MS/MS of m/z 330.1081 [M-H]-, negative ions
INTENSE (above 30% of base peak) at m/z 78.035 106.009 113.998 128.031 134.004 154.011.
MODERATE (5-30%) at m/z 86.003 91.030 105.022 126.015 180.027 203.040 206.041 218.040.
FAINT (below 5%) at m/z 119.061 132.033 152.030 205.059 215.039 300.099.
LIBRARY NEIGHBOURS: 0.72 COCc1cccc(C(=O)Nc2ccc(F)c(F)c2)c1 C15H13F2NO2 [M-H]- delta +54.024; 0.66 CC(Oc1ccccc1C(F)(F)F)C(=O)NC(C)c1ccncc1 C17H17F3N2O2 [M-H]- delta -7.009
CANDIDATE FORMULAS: C11H26ClN3O2S2 (-0.4 ppm), C17H15F2N3O2 (+6.5 ppm), C14H22NO6P (-9.4 ppm), C15H22ClNO5 (-9.9 ppm); 59 CHNOPSFCl formulas within 10 ppm
FORMULA: C17H15F2N3O2
RDBE: 11
SMILES: O=C(Nc1ccc(F)c(F)c1)c1cccc(C(=O)N2CCCC2)n1
INSTRUMENT: Bruker timsTOF Pro 2
COLLISION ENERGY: 60 eV
CCS: 179.0
